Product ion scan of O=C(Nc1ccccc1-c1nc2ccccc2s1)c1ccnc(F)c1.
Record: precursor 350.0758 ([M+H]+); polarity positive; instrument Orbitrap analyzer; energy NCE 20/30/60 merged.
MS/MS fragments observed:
{96.0239, 0.31} [C5H3FN+] {114.0346, 1.00} {124.0190, 0.92} [C6H3FNO+] {209.0289, 0.36} [C13H7NS+] {210.0366, 0.22} [C13H8NS+] {332.0653, 0.96} [C19H11FN3S+] {350.0751, 0.68} [C19H13FN3OS+]
